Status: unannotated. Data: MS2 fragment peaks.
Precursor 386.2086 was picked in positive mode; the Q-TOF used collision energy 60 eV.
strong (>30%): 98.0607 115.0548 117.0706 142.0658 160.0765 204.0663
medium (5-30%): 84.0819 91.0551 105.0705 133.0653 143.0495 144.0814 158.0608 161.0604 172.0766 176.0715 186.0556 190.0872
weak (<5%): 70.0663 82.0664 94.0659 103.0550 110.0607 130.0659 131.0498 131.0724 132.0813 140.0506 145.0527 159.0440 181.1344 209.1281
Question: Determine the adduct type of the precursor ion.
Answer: [M+H]+
Question: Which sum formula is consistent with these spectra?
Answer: C21H27N3O4
Question: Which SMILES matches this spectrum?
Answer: N1(C(=O)N2CCCC2)CCCC(C(=O)N2CCc3cccc(C(=O)O)c3C2)C1
